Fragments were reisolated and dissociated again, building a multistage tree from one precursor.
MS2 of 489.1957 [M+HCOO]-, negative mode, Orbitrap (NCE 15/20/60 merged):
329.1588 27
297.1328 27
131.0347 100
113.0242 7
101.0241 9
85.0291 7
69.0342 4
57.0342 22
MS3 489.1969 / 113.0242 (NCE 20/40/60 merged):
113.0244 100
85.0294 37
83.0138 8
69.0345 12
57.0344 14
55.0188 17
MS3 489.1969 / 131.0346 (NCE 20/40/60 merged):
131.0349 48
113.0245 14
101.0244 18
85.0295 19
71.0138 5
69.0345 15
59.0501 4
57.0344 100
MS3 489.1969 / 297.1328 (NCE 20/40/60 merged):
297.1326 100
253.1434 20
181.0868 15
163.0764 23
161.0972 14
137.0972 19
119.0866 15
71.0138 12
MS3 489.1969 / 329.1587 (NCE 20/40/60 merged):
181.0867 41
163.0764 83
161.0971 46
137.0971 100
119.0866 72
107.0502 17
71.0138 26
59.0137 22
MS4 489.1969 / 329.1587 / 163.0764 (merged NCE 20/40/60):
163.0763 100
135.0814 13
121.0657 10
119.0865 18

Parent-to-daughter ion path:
C22H33O12-, minus C17H28O9 gives C5H5O3-
C22H33O12-, minus C17H26O8 gives C5H7O4-
C22H33O12-, minus C7H12O6 gives C15H21O6-
C22H33O12-, minus C6H8O5 gives C16H25O7-, minus C6H14O5 gives C10H11O2-
- So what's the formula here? C21H32O10
- Which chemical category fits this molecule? Sesquiterpenoids
- Compound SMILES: C=C(C(=O)OC1CC2(C)C(O)CCC(O)(CO)C2C(O)C1C(=C)C(=O)OC)C(O)CO
- Structure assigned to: challenge-189
